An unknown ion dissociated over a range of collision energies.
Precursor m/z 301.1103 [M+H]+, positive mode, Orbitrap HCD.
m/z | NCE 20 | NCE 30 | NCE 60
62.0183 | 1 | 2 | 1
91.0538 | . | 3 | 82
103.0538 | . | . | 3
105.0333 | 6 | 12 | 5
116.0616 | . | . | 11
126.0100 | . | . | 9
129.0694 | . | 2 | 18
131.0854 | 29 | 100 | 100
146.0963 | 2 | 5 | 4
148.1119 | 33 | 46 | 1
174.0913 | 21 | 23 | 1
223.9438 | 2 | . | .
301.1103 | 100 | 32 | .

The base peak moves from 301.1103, C17H18ClN2O+, at the lowest energy to 131.0854, C10H11+, at the highest.
Which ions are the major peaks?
174.0913 C11H12NO+; 148.1119 C10H14N+; 131.0854 C10H11+; 129.0694 C10H9+; 116.0616 C9H8+; 105.0333 C7H5O+; 91.0538 C7H7+
Give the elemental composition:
C17H17ClN2O
Structural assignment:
O=C(Nc1ccc(Cl)cc1)N1CCC(c2ccccc2)C1
